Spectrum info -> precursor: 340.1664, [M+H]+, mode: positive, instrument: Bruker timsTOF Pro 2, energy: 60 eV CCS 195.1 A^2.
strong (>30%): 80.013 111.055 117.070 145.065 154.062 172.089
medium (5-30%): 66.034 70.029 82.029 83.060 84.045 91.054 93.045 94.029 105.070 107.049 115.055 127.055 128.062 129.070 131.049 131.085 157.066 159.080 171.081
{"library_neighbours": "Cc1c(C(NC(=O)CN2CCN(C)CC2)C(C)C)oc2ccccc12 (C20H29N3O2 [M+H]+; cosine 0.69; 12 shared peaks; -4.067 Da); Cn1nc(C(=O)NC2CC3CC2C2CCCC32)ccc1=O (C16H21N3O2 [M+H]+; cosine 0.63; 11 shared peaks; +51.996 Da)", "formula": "C19H21N3O3", "fragments": "154.062 C6H8N3O2+; 145.065 C10H9O+; 117.070 C9H9+; 111.055 C5H7N2O+; 80.013 C4H2NO+", "smiles": "Cc1c(C(NC(=O)c2ccc(=O)n(C)n2)C(C)C)oc2ccccc12"}
